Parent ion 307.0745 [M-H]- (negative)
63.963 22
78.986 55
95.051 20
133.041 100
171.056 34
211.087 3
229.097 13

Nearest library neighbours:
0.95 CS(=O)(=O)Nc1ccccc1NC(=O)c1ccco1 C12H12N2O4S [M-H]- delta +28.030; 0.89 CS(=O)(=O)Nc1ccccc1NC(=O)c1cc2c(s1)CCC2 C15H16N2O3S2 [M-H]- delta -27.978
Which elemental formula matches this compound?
C14H16N2O4S
Which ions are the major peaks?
171.056 C10H7N2O-, 133.041 C7H5N2O-, 78.986 CH3O2S-
SMILES:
CCc1ccc(C(=O)Nc2ccccc2NS(C)(=O)=O)o1
MS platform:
Bruker timsTOF Pro 2
Energy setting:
40 eV
Collision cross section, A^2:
171.7
